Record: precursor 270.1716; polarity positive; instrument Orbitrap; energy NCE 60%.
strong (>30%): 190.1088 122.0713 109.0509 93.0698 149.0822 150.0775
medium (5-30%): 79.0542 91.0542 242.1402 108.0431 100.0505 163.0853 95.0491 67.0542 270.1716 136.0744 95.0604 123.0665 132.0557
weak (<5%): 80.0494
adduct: [M+H]+
formula: C15H19N5
rdbe: 9
smiles: C1(CNc2cc3nncn3c(C)n2)CC2C=CC1CC2
